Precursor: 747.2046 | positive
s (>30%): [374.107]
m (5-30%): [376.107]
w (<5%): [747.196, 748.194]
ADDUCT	[2M+H]+
FORMULA	C19H19NO5S
INSTRUMENT	Bruker timsTOF Pro 2
COLLISION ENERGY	20 eV
CCS	263.7
